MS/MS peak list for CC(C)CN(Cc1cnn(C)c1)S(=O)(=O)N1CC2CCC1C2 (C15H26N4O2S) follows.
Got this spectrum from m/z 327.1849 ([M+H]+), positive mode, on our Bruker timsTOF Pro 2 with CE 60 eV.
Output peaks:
(68.0502 7%) "C4H6N+"
(79.0547 3%) "C6H7+"
(80.0503 3%) "C5H6N+"
(83.0610 4%) "C4H7N2+"
(95.0609 100%) "C5H7N2+"
(96.0813 11%) "C6H10N+"
(97.0769 4%) "C5H9N2+"
(124.0873 59%) "C6H10N3+"
